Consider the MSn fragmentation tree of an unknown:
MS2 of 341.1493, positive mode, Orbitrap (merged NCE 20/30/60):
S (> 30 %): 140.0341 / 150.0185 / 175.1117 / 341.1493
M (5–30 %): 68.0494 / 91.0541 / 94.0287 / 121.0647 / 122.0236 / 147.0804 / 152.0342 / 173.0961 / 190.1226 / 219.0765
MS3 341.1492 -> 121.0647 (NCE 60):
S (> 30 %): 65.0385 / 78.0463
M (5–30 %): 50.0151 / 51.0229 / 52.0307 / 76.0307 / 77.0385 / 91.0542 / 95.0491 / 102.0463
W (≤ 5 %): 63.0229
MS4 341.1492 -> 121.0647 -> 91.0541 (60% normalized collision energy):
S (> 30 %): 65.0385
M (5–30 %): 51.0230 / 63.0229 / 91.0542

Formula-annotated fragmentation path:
C19H21N2O4+ -(C11H12N2O3)-> C8H9O+ -(CH2O)-> C7H7+
Q: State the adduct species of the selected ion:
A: [M+H]+
Q: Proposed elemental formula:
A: C19H20N2O4
Q: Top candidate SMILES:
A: COc1cccc(CC2CCCN2C(=O)c2cncc(C(=O)O)c2)c1
